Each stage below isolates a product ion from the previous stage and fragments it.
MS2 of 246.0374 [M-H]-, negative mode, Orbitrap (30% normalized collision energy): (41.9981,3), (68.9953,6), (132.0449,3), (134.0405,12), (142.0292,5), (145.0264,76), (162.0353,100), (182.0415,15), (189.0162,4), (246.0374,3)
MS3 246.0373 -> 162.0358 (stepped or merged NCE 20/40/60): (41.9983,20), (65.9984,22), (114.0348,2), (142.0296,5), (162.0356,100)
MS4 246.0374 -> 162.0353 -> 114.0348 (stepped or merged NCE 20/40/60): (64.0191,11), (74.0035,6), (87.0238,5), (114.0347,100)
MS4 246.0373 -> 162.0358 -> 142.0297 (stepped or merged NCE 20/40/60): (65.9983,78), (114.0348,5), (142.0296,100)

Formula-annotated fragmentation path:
C10H7F3NO3- -(CH2F2O2)-> C9H5FNO- -(CHFO)-> C8H4N-
C10H7F3NO3- -(CH2F2O2)-> C9H5FNO- -(FH)-> C9H4NO-
Proposed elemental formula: C10H8F3NO3. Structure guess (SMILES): O=C(O)CNC(=O)c1ccccc1C(F)(F)F. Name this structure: 2-{[2-(trifluoromethyl)phenyl]formamido}acetic acid.
